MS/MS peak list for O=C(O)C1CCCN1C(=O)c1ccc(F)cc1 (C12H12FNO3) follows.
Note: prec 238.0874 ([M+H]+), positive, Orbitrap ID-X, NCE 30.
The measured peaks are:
30-100%:
123.0245
5-30%:
70.0652
0-5%:
192.0829
